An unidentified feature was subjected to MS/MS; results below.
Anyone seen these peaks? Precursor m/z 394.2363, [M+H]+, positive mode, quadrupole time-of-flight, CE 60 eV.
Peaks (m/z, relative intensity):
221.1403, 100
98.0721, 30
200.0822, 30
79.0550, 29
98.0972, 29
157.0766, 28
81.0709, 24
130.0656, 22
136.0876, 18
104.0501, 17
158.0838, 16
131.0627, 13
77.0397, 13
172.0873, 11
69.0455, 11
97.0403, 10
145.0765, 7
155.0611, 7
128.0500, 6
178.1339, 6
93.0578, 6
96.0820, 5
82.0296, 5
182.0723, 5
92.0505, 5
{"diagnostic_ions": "77.0397 = phenyl", "formula": "C21H27N7O", "name": "3-[(3,5-dimethyl-1H-1,2,4-triazol-1-yl)methyl]-N-(3-methyl-1-phenyl-1H-pyrazol-4-yl)piperidine-1-carboxamide", "smiles": "Cc1nc(C)n(CC2CCCN(C(=O)Nc3cn(-c4ccccc4)nc3C)C2)n1"}
